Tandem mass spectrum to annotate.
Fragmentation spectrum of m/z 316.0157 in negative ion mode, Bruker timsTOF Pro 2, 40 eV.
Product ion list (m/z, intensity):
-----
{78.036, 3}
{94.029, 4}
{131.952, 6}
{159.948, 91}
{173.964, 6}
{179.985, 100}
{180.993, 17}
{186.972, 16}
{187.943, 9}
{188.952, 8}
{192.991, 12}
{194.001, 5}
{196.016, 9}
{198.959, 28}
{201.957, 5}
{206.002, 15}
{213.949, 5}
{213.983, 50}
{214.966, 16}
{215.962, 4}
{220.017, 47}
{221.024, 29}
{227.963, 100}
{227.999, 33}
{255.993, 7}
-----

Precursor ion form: [M-H]-. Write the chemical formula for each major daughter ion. 227.963 C9H4Cl2NO2-, 220.017 C11H7ClNO2-, 213.983 C9H6Cl2NO-, 179.985 C8H3ClNO2-, 159.948 C6H2Cl2O-. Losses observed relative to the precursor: C4H8O2 (C4H8O2) to 227.963. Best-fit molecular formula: C13H13Cl2NO4. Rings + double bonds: 7. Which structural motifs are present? carboxylic acid, amide, methoxy, benzene ring, aryl chloride. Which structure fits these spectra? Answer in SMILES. COc1c(Cl)cc(C(=O)N(CC(=O)O)C2CC2)cc1Cl.
